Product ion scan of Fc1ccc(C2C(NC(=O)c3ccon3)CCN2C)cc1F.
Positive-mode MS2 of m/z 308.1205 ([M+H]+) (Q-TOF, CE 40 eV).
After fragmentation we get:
(96.0087 18)
(127.0360 16)
(133.0453 8)
(135.0445 31)
(139.0364 3)
(145.0453 9)
(153.0505 20)
(154.0485 8)
(164.0419 7)
(165.0514 24)
(167.0645 8)
(168.0631 5)
(179.0541 3)
(180.0618 5)
(181.0701 13)
(182.0414 3)
(182.0776 10)
(192.1024 6)
(194.0786 18)
(196.0938 100)
